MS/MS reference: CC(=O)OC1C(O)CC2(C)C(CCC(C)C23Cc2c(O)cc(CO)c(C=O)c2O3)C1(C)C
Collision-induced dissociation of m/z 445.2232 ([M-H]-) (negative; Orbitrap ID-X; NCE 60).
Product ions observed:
59.014|0.28
97.029|0.17
121.030|0.06
122.037|0.09
123.045|0.11
135.045|0.07
137.024|0.06
150.032|0.16
151.040|0.66
152.048|0.20
179.035|0.62
180.043|0.27
283.206|0.06
327.195|0.11
339.194|0.10
355.190|0.07
357.205|0.32
367.189|0.11
375.216|0.07
385.200|1.00
